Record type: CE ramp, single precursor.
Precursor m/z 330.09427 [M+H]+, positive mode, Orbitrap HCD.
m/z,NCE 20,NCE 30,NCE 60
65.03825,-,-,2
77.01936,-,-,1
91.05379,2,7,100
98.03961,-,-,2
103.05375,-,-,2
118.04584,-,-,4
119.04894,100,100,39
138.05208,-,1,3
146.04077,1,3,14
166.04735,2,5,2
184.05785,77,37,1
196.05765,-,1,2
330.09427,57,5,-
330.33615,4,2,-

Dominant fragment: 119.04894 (C8H7O+) at low energy, 91.05379 (C7H7+) at high energy.
Fragments	184.05785 C6H9F3NO2+, 146.04077 C6H6F2NO+, 119.04894 C8H7O+, 91.05379 C7H7+
Formula	C15H14F3NO4
Smiles	O=C(C1COc2ccccc21)N1CCC(C(=O)O)(C(F)(F)F)C1
